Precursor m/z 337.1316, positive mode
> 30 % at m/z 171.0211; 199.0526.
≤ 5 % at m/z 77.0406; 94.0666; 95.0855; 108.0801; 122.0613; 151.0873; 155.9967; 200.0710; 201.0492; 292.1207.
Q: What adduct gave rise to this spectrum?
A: [M+H]+
Q: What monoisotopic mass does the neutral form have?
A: 336.1241
Q: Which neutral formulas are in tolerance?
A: C17H21ClN2O3 (+0.8 ppm), C12H24ClF3N2OS (-2.0 ppm), C11H16N10OS (+4.2 ppm), C15H20ClF3N2O (+8.0 ppm); 63 CHNOPSFCl formulas within 10 ppm
Q: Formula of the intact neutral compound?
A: C17H21ClN2O3
Q: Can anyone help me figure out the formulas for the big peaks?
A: 199.0526 C10H12ClO2+; 171.0211 C8H8ClO2+; 151.0873 C8H11N2O+
Q: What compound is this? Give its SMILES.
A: CCOc1c(Cl)cc(CNC(=O)C2(C#N)CCCC2)cc1OC
Q: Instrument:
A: Bruker timsTOF Pro 2
Q: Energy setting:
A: 20 eV
Q: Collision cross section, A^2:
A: 184.9
